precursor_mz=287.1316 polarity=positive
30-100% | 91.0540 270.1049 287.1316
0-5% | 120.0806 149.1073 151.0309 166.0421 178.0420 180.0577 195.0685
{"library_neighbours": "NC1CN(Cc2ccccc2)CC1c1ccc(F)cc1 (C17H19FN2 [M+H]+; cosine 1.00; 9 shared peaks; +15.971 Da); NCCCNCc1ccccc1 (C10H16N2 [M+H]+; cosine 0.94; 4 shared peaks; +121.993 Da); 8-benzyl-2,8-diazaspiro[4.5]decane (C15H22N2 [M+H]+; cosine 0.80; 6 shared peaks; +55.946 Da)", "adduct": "[M+H]+", "neutral_mass": "286.1237", "formula": "C17H19ClN2", "fragments": "270.1049 C17H17ClN+; 149.1073 C9H13N2+; 91.0540 C7H7+", "rdbe": "9", "smiles": "NC1CN(Cc2ccccc2)CC1c1ccc(Cl)cc1", "name": "(3R,4S)-1-Benzyl-4-(4-chlorophenyl)pyrrolidin-3-amine", "instrument": "Orbitrap ID-X", "collision_energy": "NCE 20"}
